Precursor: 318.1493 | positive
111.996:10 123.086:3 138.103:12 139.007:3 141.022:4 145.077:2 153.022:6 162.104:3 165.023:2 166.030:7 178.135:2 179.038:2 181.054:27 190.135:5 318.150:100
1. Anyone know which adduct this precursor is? [M+H]+
2. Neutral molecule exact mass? 317.1407
3. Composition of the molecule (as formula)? C16H20ClN5
4. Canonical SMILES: CCc1cc(NC2CCN(c3ncccc3Cl)C2)nc(C)n1
5. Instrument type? Bruker timsTOF Pro 2
6. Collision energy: stepped 20/40/60 eV
